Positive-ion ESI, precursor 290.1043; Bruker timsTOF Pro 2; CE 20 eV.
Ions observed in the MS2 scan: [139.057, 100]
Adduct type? [M+H]+. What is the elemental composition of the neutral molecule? C13H12FN5O2. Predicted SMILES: n1(Cc2ccc(OC)c(F)c2)nnc2c(cnn2C)c1=O.
